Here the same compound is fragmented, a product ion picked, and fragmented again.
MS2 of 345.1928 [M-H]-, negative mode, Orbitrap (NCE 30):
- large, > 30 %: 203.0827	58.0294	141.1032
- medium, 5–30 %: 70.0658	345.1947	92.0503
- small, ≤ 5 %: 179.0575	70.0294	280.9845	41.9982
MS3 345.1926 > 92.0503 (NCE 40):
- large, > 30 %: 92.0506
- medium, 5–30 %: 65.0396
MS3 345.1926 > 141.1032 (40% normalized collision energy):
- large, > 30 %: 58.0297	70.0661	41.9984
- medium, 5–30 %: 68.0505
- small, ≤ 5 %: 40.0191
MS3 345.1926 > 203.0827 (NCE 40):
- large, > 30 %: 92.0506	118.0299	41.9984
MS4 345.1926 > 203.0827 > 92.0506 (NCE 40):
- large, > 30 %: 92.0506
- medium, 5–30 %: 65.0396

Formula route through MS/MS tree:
C18H25N4O3- -(C12H19N3O3)-> C6H6N-
C18H25N4O3- -(C11H12N2O2)-> C7H13N2O-
C18H25N4O3- -(C7H14N2O)-> C11H11N2O2- -(C5H5NO2)-> C6H6N-
1. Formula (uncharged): C18H26N4O3
2. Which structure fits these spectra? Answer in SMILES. CC(=O)N1CCCN(C(=O)Nc2ccc(C(=O)NC(C)C)cc2)CC1
